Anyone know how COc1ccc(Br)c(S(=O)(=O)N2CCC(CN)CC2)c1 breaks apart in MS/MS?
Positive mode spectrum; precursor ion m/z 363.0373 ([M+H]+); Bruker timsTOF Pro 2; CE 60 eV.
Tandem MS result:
BIG PEAKS (30-100%): 78.0467 / 154.9501 / 169.9368 | MID-SIZE PEAKS (5-30%): 77.0385 / 96.0806 / 141.9425 / 156.9655 / 184.9605 | SMALL PEAKS (0-5%): 82.0655 / 97.0889
